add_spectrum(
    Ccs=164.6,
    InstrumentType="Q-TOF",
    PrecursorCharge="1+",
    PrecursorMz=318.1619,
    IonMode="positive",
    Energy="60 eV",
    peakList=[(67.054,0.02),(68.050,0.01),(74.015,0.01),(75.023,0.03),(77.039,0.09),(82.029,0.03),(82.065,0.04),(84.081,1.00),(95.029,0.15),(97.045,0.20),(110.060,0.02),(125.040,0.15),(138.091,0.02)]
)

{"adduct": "[M+H]+", "neutral_mass": "317.1540", "precursor_ion": "C17H21FN3O2+", "fragments": "125.040 C7H6FO+; 97.045 C6H6F+; 95.029 C6H4F+; 84.081 C5H10N+; 82.065 C5H8N+; 77.039 C6H5+; 75.023 C6H3+", "diagnostic_ions": "84.081 = tetrahydropyridinium (piperidine type), 77.039 = phenyl", "formula": "C17H20FN3O2", "rdbe": "9", "groups": "amide; benzene ring; piperidine; pyrazole; aryl fluoride", "smiles": "c1cnn(C2CCCN(C(=O)CCOc3ccccc3F)C2)c1"}
